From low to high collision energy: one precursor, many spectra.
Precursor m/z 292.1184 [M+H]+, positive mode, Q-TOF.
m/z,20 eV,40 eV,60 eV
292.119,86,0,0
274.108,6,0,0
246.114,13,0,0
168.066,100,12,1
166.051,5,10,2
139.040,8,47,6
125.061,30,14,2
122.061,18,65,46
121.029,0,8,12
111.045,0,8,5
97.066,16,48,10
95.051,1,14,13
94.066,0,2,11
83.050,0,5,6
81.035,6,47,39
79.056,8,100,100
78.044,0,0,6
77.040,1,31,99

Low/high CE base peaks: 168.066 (C8H10NO3+) / 79.056 (C6H7+).
Determine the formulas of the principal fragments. 246.114 C14H16NO3+, 168.066 C8H10NO3+, 166.051 C8H8NO3+, 139.040 C7H7O3+, 125.061 C7H9O2+, 122.061 C7H8NO+, 121.029 C7H5O2+, 97.066 C6H9O+
Identify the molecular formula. C15H17NO5
State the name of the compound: rac-5-[(1R,2S,4S)-7-oxabicyclo[2.2.1]heptane-2-carbonyl]-4H,5H,6H,7H-furo[3,2-c]pyridine-4-carboxylic acid
Can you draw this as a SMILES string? O=C(O)C1c2ccoc2CCN1C(=O)C1CC2CCC1O2
